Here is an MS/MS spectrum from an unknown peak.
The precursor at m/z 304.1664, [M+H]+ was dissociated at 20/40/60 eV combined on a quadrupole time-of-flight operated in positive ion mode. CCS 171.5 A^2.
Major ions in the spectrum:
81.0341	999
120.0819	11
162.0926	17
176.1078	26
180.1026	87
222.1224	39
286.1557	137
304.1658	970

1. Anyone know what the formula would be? C16H21N3O3
2. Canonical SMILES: C1CC1c1noc(CC2(O)CCCN(Cc3ccco3)C2)n1
